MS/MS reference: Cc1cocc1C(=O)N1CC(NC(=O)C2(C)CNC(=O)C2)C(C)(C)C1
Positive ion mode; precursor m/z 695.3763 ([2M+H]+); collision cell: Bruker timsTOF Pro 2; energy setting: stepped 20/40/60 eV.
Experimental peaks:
s [over 30%]: [348.1926 [C18H26N3O4+]]
m [5 to 30%]: [109.0293 [C6H5O2+]]
